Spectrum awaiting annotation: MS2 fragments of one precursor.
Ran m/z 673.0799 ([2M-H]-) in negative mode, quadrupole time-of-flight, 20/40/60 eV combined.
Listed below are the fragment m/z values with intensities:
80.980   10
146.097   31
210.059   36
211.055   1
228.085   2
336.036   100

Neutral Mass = 337.0442
Precursor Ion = C30H29N2O8S4-
Fragments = 336.036 C15H14NO4S2-, 210.059 C10H12NO2S-, 146.097 C10H12N-, 80.980 C4HS-
Formula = C15H15NO4S2
Rdbe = 9
Groups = carboxylic acid, aniline nitrogen, sulfonamide, benzene ring, thiophene
Smiles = Cc1ccc2c(c1)CCCN2S(=O)(=O)c1cc(C(=O)O)cs1
Name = 5-[(6-methyl-1,2,3,4-tetrahydroquinolin-1-yl)sulfonyl]thiophene-3-carboxylic acid
